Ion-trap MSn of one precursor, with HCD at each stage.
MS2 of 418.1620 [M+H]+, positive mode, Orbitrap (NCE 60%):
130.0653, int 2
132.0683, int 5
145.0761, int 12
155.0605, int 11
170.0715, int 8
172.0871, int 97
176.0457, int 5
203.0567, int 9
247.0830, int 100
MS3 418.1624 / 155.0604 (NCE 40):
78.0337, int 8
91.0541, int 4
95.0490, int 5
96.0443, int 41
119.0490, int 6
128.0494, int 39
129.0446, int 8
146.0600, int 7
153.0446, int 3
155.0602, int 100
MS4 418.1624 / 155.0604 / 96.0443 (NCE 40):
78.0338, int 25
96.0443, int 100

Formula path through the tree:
C21H20N7O3+, minus C11H13N5O3 gives C10H7N2+
{"formula": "C21H19N7O3", "smiles": "Nc1ccc(-c2cccc(C(=O)Nc3cnc4nc(N5CCOCC5)oc4c3)n2)cn1"}
